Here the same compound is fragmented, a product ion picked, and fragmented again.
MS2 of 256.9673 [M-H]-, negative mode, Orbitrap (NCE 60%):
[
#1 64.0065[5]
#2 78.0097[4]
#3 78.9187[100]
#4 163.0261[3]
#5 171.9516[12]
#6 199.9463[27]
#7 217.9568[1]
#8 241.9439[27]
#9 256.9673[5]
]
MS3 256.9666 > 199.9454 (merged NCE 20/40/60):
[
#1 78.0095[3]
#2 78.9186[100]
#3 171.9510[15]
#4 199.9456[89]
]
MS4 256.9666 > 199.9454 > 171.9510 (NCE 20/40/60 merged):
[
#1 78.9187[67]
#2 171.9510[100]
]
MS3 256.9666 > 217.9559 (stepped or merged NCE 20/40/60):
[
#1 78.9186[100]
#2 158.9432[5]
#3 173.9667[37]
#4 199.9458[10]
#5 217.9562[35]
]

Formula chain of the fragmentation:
C7H6BrN4O2- -(C2H3NO)-> C5H3BrN3O- -(CO)-> C4H3BrN3-
C7H6BrN4O2- -(C2HN)-> C5H5BrN3O2-
Q: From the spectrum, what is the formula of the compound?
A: C7H7BrN4O2
Q: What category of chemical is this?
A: Purines and purine derivatives
Q: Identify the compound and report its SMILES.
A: Cn1c(=O)c2[nH]c(Br)nc2n(C)c1=O
Q: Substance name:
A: 8-Bromotheophylline
